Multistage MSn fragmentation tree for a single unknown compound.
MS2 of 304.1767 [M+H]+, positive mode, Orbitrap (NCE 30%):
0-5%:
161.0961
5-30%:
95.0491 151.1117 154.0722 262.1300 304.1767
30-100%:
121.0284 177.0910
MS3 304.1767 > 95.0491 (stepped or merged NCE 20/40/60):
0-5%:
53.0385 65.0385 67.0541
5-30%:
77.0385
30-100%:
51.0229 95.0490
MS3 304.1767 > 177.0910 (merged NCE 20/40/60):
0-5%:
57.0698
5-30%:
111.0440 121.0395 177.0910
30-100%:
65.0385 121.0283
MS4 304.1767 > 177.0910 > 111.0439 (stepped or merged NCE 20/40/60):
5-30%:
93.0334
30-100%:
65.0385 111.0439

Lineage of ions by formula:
C15H22N5O2+ -(C9H15N5O)-> C6H7O+
C15H22N5O2+ -(C4H9N5)-> C11H13O2+
Top-ranked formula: C15H21N5O2. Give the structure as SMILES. CCCCOc1ccc(C(=O)Nc2nnn(CCC)n2)cc1.
